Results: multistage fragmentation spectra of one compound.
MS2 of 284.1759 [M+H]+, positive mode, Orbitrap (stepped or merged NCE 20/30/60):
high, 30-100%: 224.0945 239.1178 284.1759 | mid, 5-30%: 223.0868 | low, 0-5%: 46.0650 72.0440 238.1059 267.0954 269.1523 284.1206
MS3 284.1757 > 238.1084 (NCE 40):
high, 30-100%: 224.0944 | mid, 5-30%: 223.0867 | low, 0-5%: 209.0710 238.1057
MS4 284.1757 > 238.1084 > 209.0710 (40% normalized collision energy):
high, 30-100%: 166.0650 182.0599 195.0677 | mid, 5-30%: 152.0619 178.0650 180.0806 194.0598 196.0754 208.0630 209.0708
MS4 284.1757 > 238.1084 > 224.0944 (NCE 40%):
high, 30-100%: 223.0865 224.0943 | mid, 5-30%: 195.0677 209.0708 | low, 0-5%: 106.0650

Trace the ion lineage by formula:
C17H22N3O+ -(C2H8N)-> C15H14N2O+ -(C2H5)-> C13H9N2O+
C17H22N3O+ -(C2H8N)-> C15H14N2O+ -(CH2)-> C14H12N2O+
FORMULA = C17H21N3O
CLASS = Biphenyls and derivatives
SMILES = CN(C)C(=O)Nc1cccc(-c2ccc(N(C)C)cc2)c1
NAME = Atglistatin
